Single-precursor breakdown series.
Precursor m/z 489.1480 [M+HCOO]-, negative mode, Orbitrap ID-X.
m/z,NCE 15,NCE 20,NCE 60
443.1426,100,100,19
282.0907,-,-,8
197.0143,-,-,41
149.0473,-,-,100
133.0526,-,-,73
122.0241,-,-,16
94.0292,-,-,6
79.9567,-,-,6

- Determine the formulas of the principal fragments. 443.1426 C18H27N4O5S2-
- Which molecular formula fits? C18H28N4O5S2
- Deduced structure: CC(=O)Nc1ccc(S(=O)(=O)N2CCN(S(=O)(=O)N3CCCCCC3)CC2)cc1
